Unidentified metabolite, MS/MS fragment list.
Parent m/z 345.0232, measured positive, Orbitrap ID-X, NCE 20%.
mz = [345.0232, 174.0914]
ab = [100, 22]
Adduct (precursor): [M+H]+. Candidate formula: C16H13BrN2O2. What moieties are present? amide, benzene ring, pyridine, furan, aryl bromide. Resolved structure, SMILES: Cc1ccc2nc(C)cc(NC(=O)c3ccc(Br)o3)c2c1.
